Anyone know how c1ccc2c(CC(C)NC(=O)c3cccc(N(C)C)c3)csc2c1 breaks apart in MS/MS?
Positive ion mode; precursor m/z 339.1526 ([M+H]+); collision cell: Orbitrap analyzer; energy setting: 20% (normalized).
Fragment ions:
M/Z, Abund (%), annotation
148.0756, 100, C9H10NO+
339.1524, 84, C20H23N2OS+
175.0577, 15, C11H11S+
165.1022, 15, C9H13N2O+
191.1179, 10, C11H15N2O+
122.0963, 3, C8H12N+
